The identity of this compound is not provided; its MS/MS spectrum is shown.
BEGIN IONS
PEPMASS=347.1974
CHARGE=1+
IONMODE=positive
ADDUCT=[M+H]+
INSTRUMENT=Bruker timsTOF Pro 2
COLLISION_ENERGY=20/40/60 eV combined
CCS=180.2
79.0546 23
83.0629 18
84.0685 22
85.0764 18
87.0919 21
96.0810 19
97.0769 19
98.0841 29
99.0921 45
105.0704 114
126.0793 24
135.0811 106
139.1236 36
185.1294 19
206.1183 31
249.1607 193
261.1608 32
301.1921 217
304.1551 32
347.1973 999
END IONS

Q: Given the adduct [M+H]+, what is the neutral mass? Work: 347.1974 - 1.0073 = 346.1901 Da.
Even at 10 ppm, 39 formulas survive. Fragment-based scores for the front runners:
C19H26N2O4 +2.5 ppm, 96%
C14H24F2N6O2 -8.0 ppm, 93%
C15H28FN4O2P -9.4 ppm, 90%
C16H28ClFN4O -9.9 ppm, 88%
C19H26N2O4 (+2.5 ppm, RDBE 8) gives the best fit to the product ions.
Formulas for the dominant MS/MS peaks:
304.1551 C17H22NO4+, loss of C2H5N
301.1921 C18H25N2O2+, loss of formic acid (or H2O + CO) (CH2O2)
261.1608 C15H21N2O2+, loss of C4H6O2
249.1607 C14H21N2O2+, loss of C5H6O2
206.1183 C12H16NO2+, loss of C7H11NO2
139.1236 C8H15N2+, loss of C11H12O4
135.0811 C9H11O+, loss of C10H16N2O3
105.0704 C8H9+, loss of C11H18N2O4
99.0921 C5H11N2+, loss of C14H16O4
Here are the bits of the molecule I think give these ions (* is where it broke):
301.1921 *C(C1CC1)N1CCN(C(=O)COc2cc(C)cc(C)c2)CC1
261.1608 *C(*)N1CCN(C(=O)COc2cc(C)cc(C)c2)CC1
249.1607 *N1CCN(C(=O)COc2cc(C)cc(C)c2)CC1
139.1236 *C(C1CC1)N1CCN(*)CC1
Result: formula C19H26N2O4, SMILES N1(C(C(=O)O)C2CC2)CCN(C(=O)COc2cc(C)cc(C)c2)CC1
